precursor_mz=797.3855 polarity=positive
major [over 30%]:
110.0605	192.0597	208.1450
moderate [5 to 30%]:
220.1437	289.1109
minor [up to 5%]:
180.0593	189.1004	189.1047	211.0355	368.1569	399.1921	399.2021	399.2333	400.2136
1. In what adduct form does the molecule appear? [2M+H]+
2. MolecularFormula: C20H26N6OS
3. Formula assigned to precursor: C40H53N12O2S2+
4. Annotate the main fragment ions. 289.1109 C14H17N4OS+; 220.1437 C12H18N3O+; 208.1450 C11H18N3O+; 192.0597 C9H10N3S+; 110.0605 C6H8NO+
5. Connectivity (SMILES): CCc1cc2c(NCC3CC(=O)N(C)C3c3c(C)nn(C)c3C)ncnc2s1
6. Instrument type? Bruker timsTOF Pro 2
7. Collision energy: 60 eV
8. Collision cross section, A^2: 284.4
